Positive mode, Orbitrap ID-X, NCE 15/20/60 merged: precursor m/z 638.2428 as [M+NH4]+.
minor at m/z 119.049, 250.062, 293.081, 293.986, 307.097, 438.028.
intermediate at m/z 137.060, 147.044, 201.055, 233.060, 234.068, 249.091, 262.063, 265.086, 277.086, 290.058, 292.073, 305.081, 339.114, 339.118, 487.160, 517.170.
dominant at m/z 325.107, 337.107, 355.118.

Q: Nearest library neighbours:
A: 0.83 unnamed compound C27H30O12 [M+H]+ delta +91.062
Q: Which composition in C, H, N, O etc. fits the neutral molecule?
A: C30H36O14
Q: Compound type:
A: 2-arylbenzofuran flavonoids
Q: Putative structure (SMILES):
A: COc1cc(C2Oc3c(OC)cc(C=CC(=O)OCC4OC(OC(C)(C)C(=O)O)C(O)C(O)C4O)cc3C2CO)ccc1O
